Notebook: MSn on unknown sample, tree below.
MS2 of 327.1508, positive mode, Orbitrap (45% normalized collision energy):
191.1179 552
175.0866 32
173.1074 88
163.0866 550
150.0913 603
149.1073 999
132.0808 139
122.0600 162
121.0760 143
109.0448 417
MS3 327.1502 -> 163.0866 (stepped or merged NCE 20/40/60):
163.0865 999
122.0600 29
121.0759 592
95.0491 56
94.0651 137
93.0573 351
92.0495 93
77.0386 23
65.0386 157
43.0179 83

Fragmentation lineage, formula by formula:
C19H20FN2O2+ -(C10H9FO)-> C9H11N2O+
{"adduct": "[M+H]+", "formula": "C19H19FN2O2", "smiles": "CC(=O)Nc1cccc2c1CCCN2C(=O)Cc1cccc(F)c1"}
